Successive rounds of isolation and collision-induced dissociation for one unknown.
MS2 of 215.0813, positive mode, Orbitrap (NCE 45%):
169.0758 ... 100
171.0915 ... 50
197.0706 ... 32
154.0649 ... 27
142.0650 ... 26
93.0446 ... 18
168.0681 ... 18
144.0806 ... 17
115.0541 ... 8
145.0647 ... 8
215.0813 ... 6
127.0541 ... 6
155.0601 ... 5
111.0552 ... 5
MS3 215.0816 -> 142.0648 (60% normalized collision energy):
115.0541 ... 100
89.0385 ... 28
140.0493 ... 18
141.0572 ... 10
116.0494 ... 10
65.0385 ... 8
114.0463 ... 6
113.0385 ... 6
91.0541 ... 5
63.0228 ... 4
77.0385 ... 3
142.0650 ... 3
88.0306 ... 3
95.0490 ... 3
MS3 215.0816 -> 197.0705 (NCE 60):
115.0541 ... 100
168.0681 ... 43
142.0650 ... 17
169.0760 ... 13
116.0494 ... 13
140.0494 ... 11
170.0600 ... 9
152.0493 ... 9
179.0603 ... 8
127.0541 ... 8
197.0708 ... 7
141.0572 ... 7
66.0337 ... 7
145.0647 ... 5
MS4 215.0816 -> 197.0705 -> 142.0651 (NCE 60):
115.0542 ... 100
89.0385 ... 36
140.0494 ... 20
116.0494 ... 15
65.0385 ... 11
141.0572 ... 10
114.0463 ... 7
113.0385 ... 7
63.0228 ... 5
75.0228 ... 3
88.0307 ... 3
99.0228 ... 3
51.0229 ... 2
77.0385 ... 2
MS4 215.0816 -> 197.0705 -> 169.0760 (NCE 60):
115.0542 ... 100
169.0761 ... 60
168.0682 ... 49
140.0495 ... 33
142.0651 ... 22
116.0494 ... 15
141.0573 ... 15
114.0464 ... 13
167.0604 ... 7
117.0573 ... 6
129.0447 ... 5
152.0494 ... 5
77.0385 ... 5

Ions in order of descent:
C12H11N2O2+ -(H2O)-> C12H9N2O+ -(C2HNO)-> C10H8N+
C12H11N2O2+ -(H2O)-> C12H9N2O+ -(CO)-> C11H9N2+
ADDUCT	[M+H]+
FORMULA	C12H10N2O2
SMILES	c1(-c2nccc(C(=O)O)c2N)ccccc1
